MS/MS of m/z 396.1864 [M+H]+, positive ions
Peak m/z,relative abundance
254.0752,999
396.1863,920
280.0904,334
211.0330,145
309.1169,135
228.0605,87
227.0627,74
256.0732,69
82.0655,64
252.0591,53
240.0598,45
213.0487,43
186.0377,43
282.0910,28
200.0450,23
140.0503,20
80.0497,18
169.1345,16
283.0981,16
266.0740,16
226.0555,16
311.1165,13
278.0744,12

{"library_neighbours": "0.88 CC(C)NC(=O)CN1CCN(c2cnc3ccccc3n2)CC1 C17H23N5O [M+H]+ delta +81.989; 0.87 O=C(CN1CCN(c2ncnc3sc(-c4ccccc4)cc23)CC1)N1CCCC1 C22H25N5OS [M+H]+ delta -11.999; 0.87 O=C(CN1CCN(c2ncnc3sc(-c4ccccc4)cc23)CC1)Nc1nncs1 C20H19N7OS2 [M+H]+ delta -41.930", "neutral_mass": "395.1780", "candidate_formulas": "C10H28ClF2N9OS (-0.7 ppm), C18H23F6N3 (-1.2 ppm), C21H25N5OS (+2.9 ppm), C18H35ClNO2PS (-5.9 ppm); 85 CHNOPSFCl formulas within 10 ppm", "formula": "C21H25N5OS", "smiles": "CC(C)NC(=O)CN1CCN(c2ncnc3sc(-c4ccccc4)cc23)CC1", "instrument": "Bruker timsTOF Pro 2", "collision_energy": "20/40/60 eV combined", "ccs": "205.6"}
